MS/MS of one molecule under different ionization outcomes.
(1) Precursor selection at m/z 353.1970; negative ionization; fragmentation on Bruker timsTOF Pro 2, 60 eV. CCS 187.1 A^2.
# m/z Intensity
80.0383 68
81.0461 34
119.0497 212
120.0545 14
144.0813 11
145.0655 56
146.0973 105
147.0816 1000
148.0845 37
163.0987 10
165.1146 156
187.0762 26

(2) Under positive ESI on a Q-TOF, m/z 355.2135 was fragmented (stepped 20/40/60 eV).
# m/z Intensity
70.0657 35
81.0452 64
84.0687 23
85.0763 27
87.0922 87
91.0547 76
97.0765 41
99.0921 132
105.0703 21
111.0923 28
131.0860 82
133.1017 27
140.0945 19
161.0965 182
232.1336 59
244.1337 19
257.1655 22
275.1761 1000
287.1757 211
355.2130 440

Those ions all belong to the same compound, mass 354.2043 from 353.1970 as [M-H]-, 354.2062 from 355.2135 as [M+H]+.
Formula: C20H26N4O2
Fragments: from the [M+H]+ precursor, 287.1757 C17H23N2O2+, 275.1761 C16H23N2O2+, 161.0965 C11H13O+, 99.0921 C5H11N2+, 87.0922 C4H11N2+
Smiles: O=C(COc1ccc2c(c1)CCCC2)N1CCN(Cc2ncc[nH]2)CC1
Name: 1-{4-[(1H-imidazol-2-yl)methyl]piperazin-1-yl}-2-(5,6,7,8-tetrahydronaphthalen-2-yloxy)ethan-1-one
